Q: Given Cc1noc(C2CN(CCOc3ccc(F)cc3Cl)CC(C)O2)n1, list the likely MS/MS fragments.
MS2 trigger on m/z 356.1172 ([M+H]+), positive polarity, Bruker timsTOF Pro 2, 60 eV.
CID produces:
{"mz_values": [70.0656,82.0659,83.0272,84.0814,96.0813,98.0604,98.0972,109.0456,111.0562,112.0761,116.9910,128.9911,137.0404,138.0486,143.0069,144.9860,145.0222,166.0673,173.0171], "intensity_values": [0.129,0.437,0.296,0.401,0.177,0.128,0.372,1.000,0.362,0.116,0.258,0.206,0.116,0.420,0.124,0.177,0.155,0.339,0.245]}
Collision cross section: 183.4
